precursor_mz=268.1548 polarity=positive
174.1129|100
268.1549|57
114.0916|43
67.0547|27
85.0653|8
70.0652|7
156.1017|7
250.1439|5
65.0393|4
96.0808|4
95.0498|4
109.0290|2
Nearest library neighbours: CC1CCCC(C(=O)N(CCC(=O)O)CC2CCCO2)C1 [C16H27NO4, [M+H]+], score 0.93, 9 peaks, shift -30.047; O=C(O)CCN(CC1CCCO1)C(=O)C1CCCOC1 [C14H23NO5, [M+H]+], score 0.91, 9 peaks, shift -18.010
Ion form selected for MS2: [M+H]+
Formula: C14H21NO4
What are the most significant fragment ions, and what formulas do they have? 174.1129 C8H16NO3+, 114.0916 C6H12NO+, 67.0547 C5H7+
Identify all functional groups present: carboxylic acid, amide
Annotation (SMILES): O=C(O)CCN(CC1CCCO1)C(=O)C1CC=CC1
Instrument: Bruker timsTOF Pro 2
Collision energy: 20/40/60 eV combined
Collision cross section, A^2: 159.5
